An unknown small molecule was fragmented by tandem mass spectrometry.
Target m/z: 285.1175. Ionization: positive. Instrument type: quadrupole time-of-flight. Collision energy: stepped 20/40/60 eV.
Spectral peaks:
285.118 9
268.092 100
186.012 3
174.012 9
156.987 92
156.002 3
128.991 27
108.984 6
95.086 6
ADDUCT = [M+H]+
FORMULA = C14H18ClFN2O
SMILES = Fc1ccc(C(=O)NC(CN)C2CCCC2)c(Cl)c1
